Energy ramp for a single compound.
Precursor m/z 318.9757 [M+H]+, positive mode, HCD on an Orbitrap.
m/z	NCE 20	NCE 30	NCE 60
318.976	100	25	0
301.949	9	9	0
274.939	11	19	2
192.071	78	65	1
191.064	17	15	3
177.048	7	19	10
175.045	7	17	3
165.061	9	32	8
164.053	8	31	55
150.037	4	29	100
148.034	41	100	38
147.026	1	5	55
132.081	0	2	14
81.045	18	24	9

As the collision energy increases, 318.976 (C10H12IN2S+) gives way to 150.037 (C8H8NS+) as the dominant ion.
Question: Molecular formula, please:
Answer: C10H11IN2S
Question: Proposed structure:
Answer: Cc1sc(C)c(C2C=CNC=N2)c1I
